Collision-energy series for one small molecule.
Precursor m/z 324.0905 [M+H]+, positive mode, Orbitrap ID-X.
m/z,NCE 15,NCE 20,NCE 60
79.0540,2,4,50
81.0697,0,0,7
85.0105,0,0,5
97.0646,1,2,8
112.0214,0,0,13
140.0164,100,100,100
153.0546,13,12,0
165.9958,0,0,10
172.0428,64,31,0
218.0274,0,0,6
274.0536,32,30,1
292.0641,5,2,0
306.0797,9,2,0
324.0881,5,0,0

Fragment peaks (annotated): 274.0536 C14H12NO3S+; 172.0428 C7H10NO2S+; 153.0546 C8H9O3+; 140.0164 C6H6NOS+; 112.0214 C5H6NS+; 79.0540 C6H7+. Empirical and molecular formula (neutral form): C15H17NO5S. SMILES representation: COC(=O)c1cc(C)sc1NC(=O)C1CC=CCC1C(=O)O.
